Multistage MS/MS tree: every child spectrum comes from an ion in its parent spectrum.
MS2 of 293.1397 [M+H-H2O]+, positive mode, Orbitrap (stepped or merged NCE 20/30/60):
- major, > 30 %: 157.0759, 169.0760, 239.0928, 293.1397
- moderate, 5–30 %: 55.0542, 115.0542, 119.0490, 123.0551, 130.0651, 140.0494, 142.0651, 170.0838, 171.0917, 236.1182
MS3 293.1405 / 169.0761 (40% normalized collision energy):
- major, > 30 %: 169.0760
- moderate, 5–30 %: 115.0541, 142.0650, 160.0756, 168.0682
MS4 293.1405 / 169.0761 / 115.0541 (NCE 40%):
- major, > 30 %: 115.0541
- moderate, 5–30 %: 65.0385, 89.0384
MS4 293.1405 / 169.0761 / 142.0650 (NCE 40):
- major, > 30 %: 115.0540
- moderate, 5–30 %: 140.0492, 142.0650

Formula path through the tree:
C17H17N4O+, minus C6H8N2O gives C11H9N2+, minus C2H2N2 gives C9H7+
C17H17N4O+, minus C6H8N2O gives C11H9N2+, minus CHN gives C10H8N+
Question: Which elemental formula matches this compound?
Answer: C17H18N4O2
Question: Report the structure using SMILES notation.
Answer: OC(c1ccccc1)c1cnn(Cc2nc(CC3CC3)no2)c1
